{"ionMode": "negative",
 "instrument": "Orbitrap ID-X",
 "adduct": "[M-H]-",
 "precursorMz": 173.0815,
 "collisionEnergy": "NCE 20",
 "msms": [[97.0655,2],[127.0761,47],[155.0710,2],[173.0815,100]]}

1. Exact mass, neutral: 174.0892
2. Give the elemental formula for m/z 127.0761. C7H11O2-
3. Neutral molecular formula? C8H14O4
4. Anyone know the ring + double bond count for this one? 2
5. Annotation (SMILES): CC(O)(C(=O)O)C1CCOCC1
